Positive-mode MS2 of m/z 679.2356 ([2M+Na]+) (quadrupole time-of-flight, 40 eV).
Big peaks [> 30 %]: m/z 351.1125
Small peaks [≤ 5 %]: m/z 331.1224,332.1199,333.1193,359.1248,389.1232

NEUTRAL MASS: 328.1223
FORMULA: C18H17FN2O3
